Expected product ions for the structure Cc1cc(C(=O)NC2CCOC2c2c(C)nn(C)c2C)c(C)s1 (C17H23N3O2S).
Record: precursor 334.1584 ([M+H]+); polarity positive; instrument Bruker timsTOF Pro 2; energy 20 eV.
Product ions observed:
111.0924 4 C6H11N2+
139.0219 100 C7H7OS+
178.1346 25 C10H16N3+
179.1188 2 C10H15N2O+
224.0746 64 C11H14NO2S+
334.1591 24 C17H24N3O2S+
CCS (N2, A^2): 183.0
